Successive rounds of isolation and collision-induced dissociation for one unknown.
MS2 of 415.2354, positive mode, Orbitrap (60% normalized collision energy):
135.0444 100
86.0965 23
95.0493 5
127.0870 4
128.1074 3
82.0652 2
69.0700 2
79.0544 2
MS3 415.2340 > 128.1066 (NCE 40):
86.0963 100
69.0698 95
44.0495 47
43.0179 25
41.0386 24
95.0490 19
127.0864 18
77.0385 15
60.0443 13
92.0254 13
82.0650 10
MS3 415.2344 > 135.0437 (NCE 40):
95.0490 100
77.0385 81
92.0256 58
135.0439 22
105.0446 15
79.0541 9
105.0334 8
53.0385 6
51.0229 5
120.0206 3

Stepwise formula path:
C22H31N4O4+ -(C15H17N3O3)-> C7H14NO+
Q: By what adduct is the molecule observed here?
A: [M+H]+
Q: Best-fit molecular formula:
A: C22H30N4O4
Q: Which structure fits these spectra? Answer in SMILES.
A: CCC(C)C(NC(C)=O)C(=O)N1CCC(c2noc(-c3ccccc3OC)n2)CC1
Q: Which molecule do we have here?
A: N-[(2S,3S)-1-{4-[5-(2-methoxyphenyl)-1,2,4-oxadiazol-3-yl]piperidin-1-yl}-3-methyl-1-oxopentan-2-yl]acetamide
